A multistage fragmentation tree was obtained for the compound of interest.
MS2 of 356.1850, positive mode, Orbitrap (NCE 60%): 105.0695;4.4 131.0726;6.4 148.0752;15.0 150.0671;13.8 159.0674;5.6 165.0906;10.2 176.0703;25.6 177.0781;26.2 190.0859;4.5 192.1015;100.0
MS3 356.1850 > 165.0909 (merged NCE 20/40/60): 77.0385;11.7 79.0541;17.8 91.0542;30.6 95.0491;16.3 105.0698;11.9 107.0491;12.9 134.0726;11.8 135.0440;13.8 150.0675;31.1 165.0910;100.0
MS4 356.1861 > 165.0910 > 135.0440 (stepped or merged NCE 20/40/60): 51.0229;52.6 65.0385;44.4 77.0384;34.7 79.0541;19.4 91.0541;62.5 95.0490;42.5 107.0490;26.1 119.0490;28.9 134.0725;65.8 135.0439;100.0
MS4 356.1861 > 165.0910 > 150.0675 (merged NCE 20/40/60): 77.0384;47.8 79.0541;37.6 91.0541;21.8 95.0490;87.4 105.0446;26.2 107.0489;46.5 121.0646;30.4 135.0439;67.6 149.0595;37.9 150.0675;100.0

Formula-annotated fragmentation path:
C21H26NO4+ -(C11H13NO2)-> C10H13O2+ -(C2H6)-> C8H7O2+
C21H26NO4+ -(C11H13NO2)-> C10H13O2+ -(CH3)-> C9H10O2+
1. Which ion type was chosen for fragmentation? [M+H]+
2. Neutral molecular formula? C21H25NO4
3. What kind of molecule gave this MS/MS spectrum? Protoberberine alkaloids and derivatives
4. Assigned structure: COc1cc2c(cc1OC)C1Cc3ccc(OC)c(OC)c3CN1CC2
5. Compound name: Rotundine
